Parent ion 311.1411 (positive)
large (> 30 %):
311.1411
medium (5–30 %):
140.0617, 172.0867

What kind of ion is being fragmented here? [M+H]+
Formula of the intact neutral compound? C16H15FN6
What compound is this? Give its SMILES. Fc1cnc(N2CCN(c3cnc4ccccc4n3)CC2)nc1
Which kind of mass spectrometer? Orbitrap ID-X
Collision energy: NCE 20
